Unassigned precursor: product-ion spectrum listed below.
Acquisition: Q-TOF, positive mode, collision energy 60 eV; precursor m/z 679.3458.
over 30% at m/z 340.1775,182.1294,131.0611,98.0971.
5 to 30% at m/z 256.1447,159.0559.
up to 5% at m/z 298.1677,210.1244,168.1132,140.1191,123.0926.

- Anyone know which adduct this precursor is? [2M+H]+
- Formula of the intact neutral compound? C18H21N5O2
- Candidate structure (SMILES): Cc1nc(C2CCCCCN2C(=O)Cc2c[nH]c3ncccc23)no1
